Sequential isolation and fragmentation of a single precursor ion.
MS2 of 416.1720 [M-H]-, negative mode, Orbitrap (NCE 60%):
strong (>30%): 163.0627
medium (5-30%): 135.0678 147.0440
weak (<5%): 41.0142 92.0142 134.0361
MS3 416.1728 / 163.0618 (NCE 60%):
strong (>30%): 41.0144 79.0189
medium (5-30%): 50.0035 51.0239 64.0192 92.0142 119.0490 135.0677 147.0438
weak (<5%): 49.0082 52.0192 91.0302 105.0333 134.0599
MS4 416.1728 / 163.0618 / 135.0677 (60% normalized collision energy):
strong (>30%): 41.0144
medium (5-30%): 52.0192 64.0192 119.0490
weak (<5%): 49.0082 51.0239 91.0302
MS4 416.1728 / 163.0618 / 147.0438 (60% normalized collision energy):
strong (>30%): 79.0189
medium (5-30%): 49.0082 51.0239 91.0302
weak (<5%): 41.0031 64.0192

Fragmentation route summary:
C23H22N5O3-, minus C16H15NO2 gives C7H7N4O-, minus CO gives C6H7N4-
C23H22N5O3-, minus C16H15NO2 gives C7H7N4O-, minus H2N gives C7H5N3O-
Formula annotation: C23H23N5O3
Write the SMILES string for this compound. COc1ccc(C(NC(=O)NCc2nc(-c3ccco3)n[nH]2)c2ccc(C)cc2)cc1
